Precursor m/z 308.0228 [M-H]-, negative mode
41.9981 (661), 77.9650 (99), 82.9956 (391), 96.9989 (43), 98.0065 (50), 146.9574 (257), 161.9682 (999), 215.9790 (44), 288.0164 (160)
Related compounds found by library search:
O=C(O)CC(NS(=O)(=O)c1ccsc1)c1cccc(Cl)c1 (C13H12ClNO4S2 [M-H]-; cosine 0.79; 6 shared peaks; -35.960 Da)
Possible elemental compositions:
C8H12ClN5O4S (+0.7 ppm), C11H13F2NO3S2 (-1.3 ppm), C9H13ClF4NO2P (-2.5 ppm), C11H5F2N5O4 (-2.9 ppm); 30 CHNOPSFCl formulas within 5 ppm
Based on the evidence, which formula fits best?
C11H13F2NO3S2
What's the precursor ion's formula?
C11H12F2NO3S2-
Any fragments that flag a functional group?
41.9981 = cyanate
Structural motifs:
amide; sulfonamide; thiophene
Top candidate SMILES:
C1C(C(=O)NS(=O)(=O)c2ccsc2)CCCC1(F)F
Instrument:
Orbitrap ID-X
CE:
NCE 60
